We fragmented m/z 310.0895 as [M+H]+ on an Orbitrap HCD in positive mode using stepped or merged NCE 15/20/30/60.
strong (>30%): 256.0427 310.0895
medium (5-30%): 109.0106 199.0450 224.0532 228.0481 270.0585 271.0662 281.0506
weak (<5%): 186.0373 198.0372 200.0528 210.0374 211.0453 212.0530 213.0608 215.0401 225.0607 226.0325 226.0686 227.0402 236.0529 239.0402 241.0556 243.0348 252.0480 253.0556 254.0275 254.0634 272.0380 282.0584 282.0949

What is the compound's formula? C18H15NO2S
Structure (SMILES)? C#CCOc1ccc(-c2nc3ccccc3s2)cc1OCC
